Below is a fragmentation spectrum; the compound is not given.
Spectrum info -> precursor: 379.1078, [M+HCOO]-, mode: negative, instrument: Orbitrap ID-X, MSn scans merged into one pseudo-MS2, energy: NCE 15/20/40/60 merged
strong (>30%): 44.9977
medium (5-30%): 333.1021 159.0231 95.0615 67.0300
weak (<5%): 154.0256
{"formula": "C15H18N4O3S", "smiles": "CCn1cc(S(=O)(=O)N2CCCc3c(C(N)=O)cccc32)cn1"}
